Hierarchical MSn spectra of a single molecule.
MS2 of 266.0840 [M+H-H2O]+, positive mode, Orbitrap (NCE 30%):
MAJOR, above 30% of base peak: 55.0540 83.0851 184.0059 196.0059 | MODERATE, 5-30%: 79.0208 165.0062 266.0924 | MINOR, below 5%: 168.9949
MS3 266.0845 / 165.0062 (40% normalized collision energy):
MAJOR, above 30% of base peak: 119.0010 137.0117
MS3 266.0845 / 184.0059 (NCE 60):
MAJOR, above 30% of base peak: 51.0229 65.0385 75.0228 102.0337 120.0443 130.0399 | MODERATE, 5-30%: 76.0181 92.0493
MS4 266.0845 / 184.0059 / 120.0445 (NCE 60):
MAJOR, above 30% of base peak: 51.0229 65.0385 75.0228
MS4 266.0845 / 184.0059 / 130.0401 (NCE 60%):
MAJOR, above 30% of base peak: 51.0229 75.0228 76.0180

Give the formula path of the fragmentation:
C13H16NO3S+, minus C6H10 gives C7H6NO3S+
{"formula": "C13H17NO4S", "name": "2-[(2-methylpiperidin-1-yl)sulfonyl]benzoic acid", "smiles": "CC1CCCCN1S(=O)(=O)c1ccccc1C(=O)O"}
